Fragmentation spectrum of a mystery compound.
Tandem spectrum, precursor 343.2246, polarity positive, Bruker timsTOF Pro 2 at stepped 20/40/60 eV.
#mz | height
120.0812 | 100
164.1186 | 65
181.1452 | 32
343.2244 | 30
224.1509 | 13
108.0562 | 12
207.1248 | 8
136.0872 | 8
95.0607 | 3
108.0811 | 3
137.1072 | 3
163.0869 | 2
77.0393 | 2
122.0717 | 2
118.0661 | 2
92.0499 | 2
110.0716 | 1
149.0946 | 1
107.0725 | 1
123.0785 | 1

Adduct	[M+H]+
Neutral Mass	342.2168
Fragments	224.1509 C10H18N5O+; 207.1248 C10H15N4O+; 181.1452 C9H17N4+; 164.1186 C9H14N3+; 136.0872 C7H10N3+; 120.0812 C8H10N+; 108.0562 C5H6N3+; 95.0607 C5H7N2+
Formula	C18H26N6O
Rdbe	9
Groups	urea, pyridine, piperidine, pyrazole
Name	1-[1-(1-methyl-1H-pyrazol-4-yl)piperidin-3-yl]-3-[2-(3-methylpyridin-4-yl)ethyl]urea
Smiles	Cc1cnccc1CCNC(=O)NC1CCCN(c2cnn(C)c2)C1
